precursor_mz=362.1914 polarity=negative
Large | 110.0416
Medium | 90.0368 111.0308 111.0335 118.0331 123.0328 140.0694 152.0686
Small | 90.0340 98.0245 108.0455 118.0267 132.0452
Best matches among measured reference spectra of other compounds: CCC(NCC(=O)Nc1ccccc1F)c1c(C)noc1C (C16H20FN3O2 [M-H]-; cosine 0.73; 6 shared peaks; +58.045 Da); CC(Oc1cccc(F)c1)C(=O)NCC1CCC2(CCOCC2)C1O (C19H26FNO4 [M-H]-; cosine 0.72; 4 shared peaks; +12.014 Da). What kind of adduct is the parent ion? [M-H]-. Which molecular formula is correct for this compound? C19H26FN3O3. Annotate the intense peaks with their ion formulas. 132.0452 C8H6NO-, 123.0328 C6H5NO2-, 110.0416 C6H5FN-, 108.0455 C6H6NO-. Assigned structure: CCN(CC(=O)NC(C)(C)C)C(=O)C1CC(=O)N(c2ccccc2F)C1. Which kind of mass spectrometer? Bruker timsTOF Pro 2. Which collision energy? 60 eV. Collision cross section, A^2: 190.7.
